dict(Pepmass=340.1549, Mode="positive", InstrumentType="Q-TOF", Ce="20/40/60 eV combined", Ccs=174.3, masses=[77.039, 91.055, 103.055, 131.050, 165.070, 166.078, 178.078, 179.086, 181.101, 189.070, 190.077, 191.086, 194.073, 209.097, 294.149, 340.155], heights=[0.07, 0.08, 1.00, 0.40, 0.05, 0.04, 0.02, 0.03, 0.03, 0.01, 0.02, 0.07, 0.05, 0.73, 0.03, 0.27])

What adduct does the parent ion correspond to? [M+H]+
Molecular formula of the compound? C20H21NO4
Inferred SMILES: C(=O)(c1ccccc1CCc1ccccc1)N1CCOC(C(=O)O)C1
